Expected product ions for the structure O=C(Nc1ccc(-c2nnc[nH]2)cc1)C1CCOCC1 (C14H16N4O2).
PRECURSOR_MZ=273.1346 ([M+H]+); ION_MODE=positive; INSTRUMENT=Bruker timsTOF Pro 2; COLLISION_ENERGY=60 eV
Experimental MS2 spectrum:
strong (>30%): 161.0828 [C8H9N4+] 134.0718 133.0635 119.0609 118.0531 107.0611 92.0501 [C6H6N+]
medium (5-30%): 160.0753 [C10H10NO+] 159.0674 [C8H7N4+] 135.0560 132.0687 132.0564 120.0452 [C7H6NO+] 117.0453 106.0659 [C7H8N+] 106.0529 105.0454 90.0345 [C6H4N+] 80.0502 [C5H6N+] 65.0396 [C5H5+]
Ion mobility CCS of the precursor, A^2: 173.8
